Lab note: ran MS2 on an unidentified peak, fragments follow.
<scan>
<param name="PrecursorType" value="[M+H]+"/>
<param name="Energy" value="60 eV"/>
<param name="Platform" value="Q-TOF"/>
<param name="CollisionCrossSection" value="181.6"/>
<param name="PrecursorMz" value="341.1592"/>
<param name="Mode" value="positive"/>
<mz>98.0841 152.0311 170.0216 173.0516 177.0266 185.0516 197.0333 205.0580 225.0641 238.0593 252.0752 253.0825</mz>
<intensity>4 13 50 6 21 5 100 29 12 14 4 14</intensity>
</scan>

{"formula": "C16H19F3N4O", "smiles": "CCNC(=O)CN1CCN(c2ccc(C(F)(F)F)c(C#N)c2)CC1"}
